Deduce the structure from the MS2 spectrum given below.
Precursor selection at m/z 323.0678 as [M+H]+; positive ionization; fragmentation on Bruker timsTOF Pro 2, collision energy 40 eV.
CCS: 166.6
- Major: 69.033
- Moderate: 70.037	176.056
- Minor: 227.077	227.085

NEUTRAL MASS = 322.0599
FRAGMENTS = 69.033 C4H5O+
FORMULA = C12H13F3N2O3S
GROUPS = amide; aniline nitrogen; sulfonamide; benzene ring; trifluoromethyl
SMILES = O=C(Nc1cc(C(F)(F)F)ccc1NS(C)(=O)=O)C1CC1
NAME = N-[2-methanesulfonamido-5-(trifluoromethyl)phenyl]cyclopropanecarboxamide
